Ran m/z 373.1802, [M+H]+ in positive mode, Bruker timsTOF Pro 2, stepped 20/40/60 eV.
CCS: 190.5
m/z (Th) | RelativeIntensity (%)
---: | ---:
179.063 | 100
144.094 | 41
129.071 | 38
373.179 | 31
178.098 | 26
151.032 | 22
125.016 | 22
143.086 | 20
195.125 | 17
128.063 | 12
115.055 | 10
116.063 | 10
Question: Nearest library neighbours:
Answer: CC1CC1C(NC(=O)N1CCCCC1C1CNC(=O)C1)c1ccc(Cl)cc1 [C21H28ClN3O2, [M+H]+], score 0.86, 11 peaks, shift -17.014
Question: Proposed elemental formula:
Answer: C20H25ClN4O
Question: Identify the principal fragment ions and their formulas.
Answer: 179.063 C11H12Cl+; 144.094 C11H12+; 129.071 C10H9+
Question: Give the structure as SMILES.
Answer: CC1CC1C(NC(=O)N1CCCC(c2ncc[nH]2)C1)c1ccc(Cl)cc1
